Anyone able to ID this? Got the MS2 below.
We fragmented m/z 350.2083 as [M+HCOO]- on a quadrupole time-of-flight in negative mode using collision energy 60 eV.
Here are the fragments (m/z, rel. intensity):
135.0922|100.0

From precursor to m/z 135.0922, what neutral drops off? C10H17NO4. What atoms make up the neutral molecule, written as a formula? C17H27N3O2. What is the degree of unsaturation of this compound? 6. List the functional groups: methoxy, urea, pyridine. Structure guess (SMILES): O(C)C1(C)CC(NC(=O)Nc2c(C)cc(C)nc2C)C1(C)C.
